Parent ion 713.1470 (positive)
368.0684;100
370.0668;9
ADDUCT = [2M+Na]+
FORMULA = C16H15N3O4S
INSTRUMENT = Bruker timsTOF Pro 2
COLLISION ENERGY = 20/40/60 eV combined
CCS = 245.7
